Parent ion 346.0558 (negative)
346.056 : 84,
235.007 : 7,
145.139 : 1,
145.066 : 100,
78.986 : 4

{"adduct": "[M-H]-", "candidate_formulas": "C17H14FNO4S (+0.9 ppm), C10H9ClF3N9 (+2.7 ppm), C14H12F3NO6 (+4.0 ppm); 98 CHNOPSFCl formulas within 10 ppm", "formula": "C17H14FNO4S", "smiles": "CS(=O)(=O)Cc1c(C(=O)Nc2cccc(F)c2)oc2ccccc12", "instrument": "Bruker timsTOF Pro 2", "collision_energy": "20 eV", "ccs": "177.3"}
